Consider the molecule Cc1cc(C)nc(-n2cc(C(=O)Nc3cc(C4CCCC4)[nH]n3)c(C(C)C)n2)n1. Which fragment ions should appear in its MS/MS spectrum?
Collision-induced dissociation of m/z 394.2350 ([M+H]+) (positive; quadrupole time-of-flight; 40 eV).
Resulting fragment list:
pic 107.061 / 35 C6H7N2+
pic 124.088 / 25 C6H10N3+
pic 147.092 / 22
pic 174.067 / 22
pic 175.098 / 267 C9H11N4+
pic 178.099 / 52 C9H12N3O+
pic 202.123 / 25
pic 215.130 / 188 C12H15N4+
pic 217.146 / 999 C12H17N4+
pic 225.114 / 43 C13H13N4+
pic 243.125 / 859 C13H15N4O+
pic 376.225 / 140 C21H26N7+
Ion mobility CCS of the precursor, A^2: 213.1
